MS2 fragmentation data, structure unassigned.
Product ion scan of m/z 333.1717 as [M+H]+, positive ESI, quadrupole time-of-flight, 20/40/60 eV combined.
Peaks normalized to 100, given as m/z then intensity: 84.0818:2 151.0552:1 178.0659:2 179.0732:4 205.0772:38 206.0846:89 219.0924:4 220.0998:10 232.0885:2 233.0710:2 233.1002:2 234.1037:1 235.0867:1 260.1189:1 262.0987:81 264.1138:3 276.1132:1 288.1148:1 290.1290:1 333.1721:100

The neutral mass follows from [M+H]+ as 333.1717 - 1.0073 = 332.1644 Da.
Within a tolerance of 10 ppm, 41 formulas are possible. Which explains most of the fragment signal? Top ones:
C20H20N4O +2.1 ppm, 99%
C12H21F5N4O +2.6 ppm, 81%
C12H24N6O3S +4.1 ppm, 99%
C13H17FN10 +6.8 ppm, 67%
Coverage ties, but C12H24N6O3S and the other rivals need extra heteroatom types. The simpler C20H20N4O is right (+2.1 ppm; RDBE 13).
Main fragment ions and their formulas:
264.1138 C16H14N3O+, loss of C4H7N
262.0987 C16H12N3O+, loss of C4H9N
206.0846 C14H10N2+, loss of C6H11N2O
205.0772 C14H9N2+, loss of C6H12N2O
Observed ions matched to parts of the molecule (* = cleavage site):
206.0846 *c1cc(-c2ccncc2)nc2ccccc12
205.0772 *c1cc(-c2ccncc2)nc2ccccc12
Verdict: CN(C)C1CN(C(=O)c2cc(-c3ccncc3)nc3ccccc23)C1 (formula C20H20N4O).
